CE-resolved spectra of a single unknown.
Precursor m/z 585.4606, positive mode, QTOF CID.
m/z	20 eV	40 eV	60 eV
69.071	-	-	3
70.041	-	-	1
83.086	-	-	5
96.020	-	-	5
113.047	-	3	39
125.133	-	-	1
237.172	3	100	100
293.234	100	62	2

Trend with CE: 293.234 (C16H29N4O+) dominant early, 237.172 (C12H21N4O+) dominant late.
The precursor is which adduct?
[2M+H]+
Assign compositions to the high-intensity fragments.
293.234 C16H29N4O+; 237.172 C12H21N4O+; 113.047 C3H5N4O+
Suggest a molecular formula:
C16H28N4O
Predicted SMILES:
CC1(CNC(=O)c2ncn(C(C)(C)C)n2)CCCCCC1
Name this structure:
1-tert-butyl-N-[(1-methylcycloheptyl)methyl]-1H-1,2,4-triazole-3-carboxamide
